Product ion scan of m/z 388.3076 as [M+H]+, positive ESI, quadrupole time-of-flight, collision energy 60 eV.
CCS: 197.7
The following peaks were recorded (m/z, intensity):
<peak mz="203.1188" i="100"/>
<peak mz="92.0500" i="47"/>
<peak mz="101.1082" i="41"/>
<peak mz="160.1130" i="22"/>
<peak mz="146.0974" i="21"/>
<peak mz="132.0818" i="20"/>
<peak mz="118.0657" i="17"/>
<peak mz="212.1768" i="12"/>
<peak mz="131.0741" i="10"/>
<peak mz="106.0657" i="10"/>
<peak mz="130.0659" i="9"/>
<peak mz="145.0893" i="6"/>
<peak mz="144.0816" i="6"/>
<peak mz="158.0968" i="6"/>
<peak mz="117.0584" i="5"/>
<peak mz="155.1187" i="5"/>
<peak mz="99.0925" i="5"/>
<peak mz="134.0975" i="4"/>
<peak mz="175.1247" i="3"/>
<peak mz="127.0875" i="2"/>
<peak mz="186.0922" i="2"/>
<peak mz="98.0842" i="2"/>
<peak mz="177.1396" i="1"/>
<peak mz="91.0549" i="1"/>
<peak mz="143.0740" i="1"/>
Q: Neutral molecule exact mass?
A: 387.2998
Q: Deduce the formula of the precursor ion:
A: C22H38N5O+
Q: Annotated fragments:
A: 203.1188 C12H15N2O+; 160.1130 C11H14N+; 146.0974 C10H12N+; 101.1082 C5H13N2+; 92.0500 C6H6N+
Q: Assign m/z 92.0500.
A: C6H6N+
Q: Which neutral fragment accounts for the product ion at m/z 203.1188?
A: C10H23N3
Q: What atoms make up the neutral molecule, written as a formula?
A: C22H37N5O
Q: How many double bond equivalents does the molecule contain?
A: 7
Q: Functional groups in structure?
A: tertiary amine; urea; pyridine; piperidine; piperazine
Q: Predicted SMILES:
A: CC(C)C(CNC(=O)N1CCC(Cc2cccnc2)CC1)N1CCN(C)CC1
